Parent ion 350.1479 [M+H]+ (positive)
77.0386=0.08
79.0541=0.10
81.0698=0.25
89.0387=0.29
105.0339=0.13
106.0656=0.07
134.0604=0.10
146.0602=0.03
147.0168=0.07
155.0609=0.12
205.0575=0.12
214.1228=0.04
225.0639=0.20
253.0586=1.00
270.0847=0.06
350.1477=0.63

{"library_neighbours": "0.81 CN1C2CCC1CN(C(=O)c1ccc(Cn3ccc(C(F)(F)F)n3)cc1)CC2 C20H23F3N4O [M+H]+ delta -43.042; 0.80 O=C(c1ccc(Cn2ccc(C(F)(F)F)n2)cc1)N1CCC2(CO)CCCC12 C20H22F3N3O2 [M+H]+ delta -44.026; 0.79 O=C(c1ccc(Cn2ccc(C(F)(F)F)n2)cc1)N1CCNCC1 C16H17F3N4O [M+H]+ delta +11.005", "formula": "C18H18F3N3O", "precursor_ion": "C18H19F3N3O+", "fragments": "253.0586 C12H8F3N2O+; 89.0387 C7H5+; 81.0698 C6H9+", "rdbe": "10", "smiles": "c1cc(Cn2ccc(C(F)(F)F)n2)ccc1C(=O)N1CC2CC1(C)C2", "instrument": "Bruker timsTOF Pro 2", "collision_energy": "stepped 20/40/60 eV", "ccs": "184.8"}
